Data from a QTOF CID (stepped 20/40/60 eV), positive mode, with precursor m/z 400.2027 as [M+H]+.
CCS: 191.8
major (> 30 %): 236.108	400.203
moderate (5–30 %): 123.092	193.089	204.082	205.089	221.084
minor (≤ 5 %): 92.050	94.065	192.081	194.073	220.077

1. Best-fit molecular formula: C25H25N3O2
2. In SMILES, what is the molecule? COc1ccc(-c2[nH]c3ccccc3c2CCC(=O)N(C)Cc2cccnc2)cc1
